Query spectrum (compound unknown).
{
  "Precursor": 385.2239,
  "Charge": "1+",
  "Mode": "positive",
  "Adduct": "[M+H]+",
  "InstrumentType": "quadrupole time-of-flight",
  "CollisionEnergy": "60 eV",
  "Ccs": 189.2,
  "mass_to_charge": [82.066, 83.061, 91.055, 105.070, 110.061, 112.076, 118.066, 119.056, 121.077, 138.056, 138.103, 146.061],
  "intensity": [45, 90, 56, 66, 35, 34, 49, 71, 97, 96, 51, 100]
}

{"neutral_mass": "384.2161", "precursor_ion": "C21H29N4O3+", "fragments": "146.061 C9H8NO+; 138.056 C7H8NO2+; 121.077 C7H9N2+", "diagnostic_ions": "91.055 = benzyl/tropylium", "formula": "C21H28N4O3", "rdbe": "10", "groups": "amide, lactam, benzene ring, imidazole", "smiles": "O=C(NCc1ccccc1COCC)C1CC(=O)N(CC)C1c1nccn1C"}
